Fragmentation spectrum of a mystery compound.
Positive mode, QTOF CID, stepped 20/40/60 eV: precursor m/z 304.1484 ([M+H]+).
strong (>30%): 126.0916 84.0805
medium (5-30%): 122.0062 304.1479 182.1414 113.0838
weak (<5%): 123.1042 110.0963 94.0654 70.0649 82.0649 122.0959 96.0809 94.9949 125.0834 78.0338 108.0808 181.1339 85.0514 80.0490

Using [M+H]+, the arithmetic 304.1484 - 1.0073 gives 303.1411 Da for M.
Mass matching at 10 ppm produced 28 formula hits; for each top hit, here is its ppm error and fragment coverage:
C13H22FN3O2S -1.8 ppm, 100%
C16H21N3OS +1.9 ppm, 100%
C14H26NO2PS -3.5 ppm, 96%
Parsimony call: C16H21N3OS (+1.9 ppm, RDBE 8) beats C13H22FN3O2S, which covers the fragments equally but needs more heteroatom kinds.
Fragments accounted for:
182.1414 C10H18N2O+, loss of C6H4NS
126.0916 C7H12NO+, loss of C9H10N2S
122.0062 C6H4NS+, loss of C10H18N2O
113.0838 C6H11NO+, loss of C10H11N2S
84.0805 C5H10N+, loss of C11H12N2OS
Q: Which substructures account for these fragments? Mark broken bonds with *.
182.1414 *N1CCCC1CN(C(C)=O)C1CC1
126.0916 *C(*)CN(C(C)=O)C1CC1
122.0062 *Cc1cc(C#N)cs1
113.0838 *CN(C(C)=O)C1CC1
Structure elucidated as CC(=O)N(CC1CCCN1Cc1cc(C#N)cs1)C1CC1; its formula is C16H21N3OS.
Closely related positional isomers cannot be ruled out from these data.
